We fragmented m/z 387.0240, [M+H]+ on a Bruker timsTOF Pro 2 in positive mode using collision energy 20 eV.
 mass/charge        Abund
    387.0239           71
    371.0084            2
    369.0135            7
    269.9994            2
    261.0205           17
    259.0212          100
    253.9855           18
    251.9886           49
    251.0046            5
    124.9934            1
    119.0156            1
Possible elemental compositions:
C15H15ClN2O4S2 (+1.4 ppm), C16H11ClN6S2 (-2.0 ppm), C13H14ClF3N2O2S2 (+7.7 ppm), C10H4F6N6O4 (-8.0 ppm), C26H7FOS (-8.9 ppm); 235 CHNOPSFCl formulas within 10 ppm
Elemental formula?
C15H15ClN2O4S2
Give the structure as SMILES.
O=C(NC1CCS(=O)(=O)C1)c1csc(COc2ccc(Cl)cc2)n1
